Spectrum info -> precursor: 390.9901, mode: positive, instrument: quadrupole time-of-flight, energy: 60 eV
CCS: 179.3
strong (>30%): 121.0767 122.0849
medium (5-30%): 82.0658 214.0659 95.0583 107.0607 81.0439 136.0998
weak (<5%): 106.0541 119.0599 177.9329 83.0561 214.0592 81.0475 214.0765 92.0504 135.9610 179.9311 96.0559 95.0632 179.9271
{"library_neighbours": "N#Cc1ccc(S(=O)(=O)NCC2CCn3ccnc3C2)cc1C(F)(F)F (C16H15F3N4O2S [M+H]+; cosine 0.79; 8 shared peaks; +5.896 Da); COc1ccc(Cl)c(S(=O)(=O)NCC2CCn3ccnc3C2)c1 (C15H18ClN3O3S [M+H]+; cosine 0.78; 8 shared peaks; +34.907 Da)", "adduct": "[M+H]+", "formula": "C12H15BrN4O2S2", "fragments": "122.0849 C7H10N2+, 121.0767 C7H9N2+, 82.0658 C5H8N+", "smiles": "Cc1nc(S(=O)(=O)NCC2CCc3nccn3C2)sc1Br"}
